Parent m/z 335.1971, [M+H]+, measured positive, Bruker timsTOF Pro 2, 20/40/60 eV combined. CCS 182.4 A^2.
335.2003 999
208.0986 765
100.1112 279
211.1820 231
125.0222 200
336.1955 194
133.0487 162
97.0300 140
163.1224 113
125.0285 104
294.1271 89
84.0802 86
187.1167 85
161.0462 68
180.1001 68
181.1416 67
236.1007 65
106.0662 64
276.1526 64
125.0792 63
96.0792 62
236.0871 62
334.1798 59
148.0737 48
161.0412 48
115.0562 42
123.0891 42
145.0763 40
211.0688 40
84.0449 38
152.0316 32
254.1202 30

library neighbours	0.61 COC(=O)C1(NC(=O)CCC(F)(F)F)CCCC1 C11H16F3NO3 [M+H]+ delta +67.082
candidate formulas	C18H32ClFS (+0.3 ppm), C18H26N2O4 (+1.7 ppm), C14H22N8O2 (+9.7 ppm); 28 CHNOPSFCl formulas within 10 ppm
formula	C18H26N2O4
diagnostic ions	84.0802 = tetrahydropyridinium (piperidine type)
smiles	O=C(C1CCCN(Cc2cc(=O)c(O)co2)C1)N1CCCCCC1
